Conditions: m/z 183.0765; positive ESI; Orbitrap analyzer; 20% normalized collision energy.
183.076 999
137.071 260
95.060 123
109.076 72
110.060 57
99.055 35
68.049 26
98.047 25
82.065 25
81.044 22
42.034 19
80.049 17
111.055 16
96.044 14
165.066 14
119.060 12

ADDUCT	[M+H]+
FORMULA	C8H10N2O3
FRAGMENTS	137.071 C7H9N2O+, 109.076 C6H9N2+, 99.055 C4H7N2O+, 95.060 C5H7N2+
SMILES	Cn1cc(OC2(C(=O)O)CC2)cn1
